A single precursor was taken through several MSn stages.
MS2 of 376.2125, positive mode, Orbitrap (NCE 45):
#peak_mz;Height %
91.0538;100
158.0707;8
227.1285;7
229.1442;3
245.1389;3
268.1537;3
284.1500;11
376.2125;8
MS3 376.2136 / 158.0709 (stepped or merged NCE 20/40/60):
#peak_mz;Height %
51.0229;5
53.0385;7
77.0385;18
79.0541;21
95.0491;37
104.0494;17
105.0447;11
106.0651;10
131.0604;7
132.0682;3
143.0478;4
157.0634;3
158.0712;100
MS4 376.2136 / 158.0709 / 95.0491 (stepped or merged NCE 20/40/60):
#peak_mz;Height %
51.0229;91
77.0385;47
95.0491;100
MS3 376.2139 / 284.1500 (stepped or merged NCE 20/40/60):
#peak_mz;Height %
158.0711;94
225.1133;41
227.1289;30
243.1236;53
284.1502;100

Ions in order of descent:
C22H26N5O+, minus C13H18N2O gives C9H8N3+
C22H26N5O+, minus C7H8 gives C15H18N5O+
ADDUCT: [M+H]+
FORMULA: C22H25N5O
SMILES: Cc1cc(C)c2c(N3CCCC3)nc(C(=O)N(C)Cc3ccccc3)nc2n1
NAME: N-BENZYL-N,5,7-TRIMETHYL-4-(PYRROLIDIN-1-YL)PYRIDO[2,3-D]PYRIMIDINE-2-CARBOXAMIDE
